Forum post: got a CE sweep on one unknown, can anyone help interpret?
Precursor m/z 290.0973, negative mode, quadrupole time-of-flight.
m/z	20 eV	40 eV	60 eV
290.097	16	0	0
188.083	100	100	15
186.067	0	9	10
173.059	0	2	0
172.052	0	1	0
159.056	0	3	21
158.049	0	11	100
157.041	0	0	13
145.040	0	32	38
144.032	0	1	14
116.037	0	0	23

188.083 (C10H10N3O-) dominates at low energy and 158.049 (C9H6N2O-) at high energy.
ADDUCT: [M-H]-
FRAGMENTS: 188.083 C10H10N3O-, 158.049 C9H6N2O-, 157.041 C9H5N2O-, 145.040 C8H5N2O-, 144.032 C8H4N2O-, 116.037 C7H4N2-
FORMULA: C14H17N3O2S
SMILES: CSC(C)C(=O)N(C)Cc1nc2ccccc2c(=O)[nH]1
